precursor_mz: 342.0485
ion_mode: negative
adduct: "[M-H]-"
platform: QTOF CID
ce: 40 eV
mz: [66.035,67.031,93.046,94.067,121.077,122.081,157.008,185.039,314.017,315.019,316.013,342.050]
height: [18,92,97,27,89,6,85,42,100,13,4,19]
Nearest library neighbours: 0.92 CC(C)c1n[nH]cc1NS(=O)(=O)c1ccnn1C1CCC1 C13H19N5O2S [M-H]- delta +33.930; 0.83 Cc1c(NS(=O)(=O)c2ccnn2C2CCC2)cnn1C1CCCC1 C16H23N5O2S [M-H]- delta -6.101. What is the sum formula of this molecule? C14H15ClFN3O2S. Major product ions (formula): 314.017 C12H10ClFN3O2S-, 121.077 C7H9N2-, 93.046 C5H5N2-. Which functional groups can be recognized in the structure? aniline nitrogen, sulfonamide, benzene ring, pyrazole, aryl fluoride, aryl chloride. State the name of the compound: N-(2-chloro-4-fluoro-6-methylphenyl)-1-cyclobutyl-1H-pyrazole-5-sulfonamide. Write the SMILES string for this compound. Cc1cc(F)cc(Cl)c1NS(=O)(=O)c1ccnn1C1CCC1.
